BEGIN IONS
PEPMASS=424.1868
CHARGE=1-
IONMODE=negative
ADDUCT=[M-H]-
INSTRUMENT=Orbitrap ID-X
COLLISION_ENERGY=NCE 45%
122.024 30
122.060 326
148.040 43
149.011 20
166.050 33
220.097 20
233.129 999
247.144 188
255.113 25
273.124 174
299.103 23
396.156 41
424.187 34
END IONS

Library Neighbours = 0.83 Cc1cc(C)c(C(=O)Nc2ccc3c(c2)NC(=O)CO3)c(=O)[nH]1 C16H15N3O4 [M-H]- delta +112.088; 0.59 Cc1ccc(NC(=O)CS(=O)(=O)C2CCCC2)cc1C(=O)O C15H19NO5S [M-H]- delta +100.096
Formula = C23H27N3O5
Fragments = 247.144 C14H19N2O2-; 233.129 C13H17N2O2-; 122.060 C7H8NO-
Smiles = O=C(Cn1c2c(c(=O)n(C3CCCCC3)c1=O)CCC2)Nc1ccc2c(c1)OCCO2
